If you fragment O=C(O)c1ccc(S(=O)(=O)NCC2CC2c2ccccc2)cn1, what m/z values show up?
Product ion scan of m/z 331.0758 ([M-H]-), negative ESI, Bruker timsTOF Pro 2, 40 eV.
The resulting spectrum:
141.9966,1000 "C5H4NO2S-"
157.0076,694 "C5H5N2O2S-"
117.0715,593 "C9H9-"
93.0454,448
287.0855,335 "C15H15N2O2S-"
78.0343,329 "C5H4N-"
183.0226,95 "C7H7N2O2S-"
94.0294,79 "C5H4NO-"
64.9696,69 "HO2S-"
92.0500,63
144.0823,60 "C10H10N-"
63.9617,52 "O2S-"
208.0434,46 "C10H10NO2S-"
115.0550,45 "C9H7-"
124.9941,41 "C5H3NOS-"
96.9986,38
143.0053,32 "C5H5NO2S-"
119.0625,30
142.0655,26
80.0500,22 "C5H6N-"
Collision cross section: 177.6
